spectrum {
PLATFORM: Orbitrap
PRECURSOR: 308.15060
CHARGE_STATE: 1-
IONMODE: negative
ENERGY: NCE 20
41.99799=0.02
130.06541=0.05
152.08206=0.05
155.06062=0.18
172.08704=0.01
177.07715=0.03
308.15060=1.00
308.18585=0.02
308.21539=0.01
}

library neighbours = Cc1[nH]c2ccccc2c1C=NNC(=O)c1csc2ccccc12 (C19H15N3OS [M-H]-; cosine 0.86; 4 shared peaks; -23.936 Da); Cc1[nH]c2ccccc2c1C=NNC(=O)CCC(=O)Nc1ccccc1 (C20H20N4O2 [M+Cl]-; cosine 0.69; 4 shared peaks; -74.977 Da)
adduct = [M-H]-
neutral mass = 309.1590
candidate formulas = C17H27NS2 (-2.0 ppm), C9H20F5N5O (-3.0 ppm), C17H19N5O (-3.5 ppm); 11 CHNOPSFCl formulas within 5 ppm
formula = C17H19N5O
rdbe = 11
smiles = Cc1[nH]c2ccccc2c1C=NNC(=O)c1cc(C(C)C)[nH]n1
